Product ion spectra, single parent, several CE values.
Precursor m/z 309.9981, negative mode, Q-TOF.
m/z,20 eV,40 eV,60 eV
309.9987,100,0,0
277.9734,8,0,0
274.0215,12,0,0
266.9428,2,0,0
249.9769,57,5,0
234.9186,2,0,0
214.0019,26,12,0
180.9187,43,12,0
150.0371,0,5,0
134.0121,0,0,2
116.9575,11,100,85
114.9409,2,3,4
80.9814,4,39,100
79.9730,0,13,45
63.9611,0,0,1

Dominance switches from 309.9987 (C10H13ClNO4S2-) to 80.9814 (C4HS-) across the collision energy range.
Precursor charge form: [M-H]-. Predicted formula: C10H14ClNO4S2. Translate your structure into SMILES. COC(=O)C(NS(=O)(=O)c1ccc(Cl)s1)C(C)C.
